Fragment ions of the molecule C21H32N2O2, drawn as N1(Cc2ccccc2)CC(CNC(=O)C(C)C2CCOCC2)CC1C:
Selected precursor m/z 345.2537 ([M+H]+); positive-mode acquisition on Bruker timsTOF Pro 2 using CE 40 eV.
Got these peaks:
m/z 83.0492  11; 91.0543  100; 95.0855  4; 96.0809  14; 97.0649  7; 188.1438  7; 205.1703  5; 345.2530  12.
Collision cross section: 185.0
